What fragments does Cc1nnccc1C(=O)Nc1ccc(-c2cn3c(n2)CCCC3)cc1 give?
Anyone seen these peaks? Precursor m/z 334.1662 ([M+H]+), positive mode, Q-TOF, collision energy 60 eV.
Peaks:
94.0533 16 C5H6N2+
131.0611 20
144.0453 17
144.0684 14 C9H8N2+
145.0763 13
159.0557 11
170.0722 14 C10H8N3+
171.0797 24
172.0875 22 C10H10N3+
184.0885 18 C11H10N3+
185.1082 20 C12H13N2+
186.1155 100 C12H14N2+
198.0670 58 C11H8N3O+
199.0748 60 C11H9N3O+
212.1187 85 C13H14N3+
213.1270 83
240.1141 97 C14H14N3O+
Collision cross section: 194.6
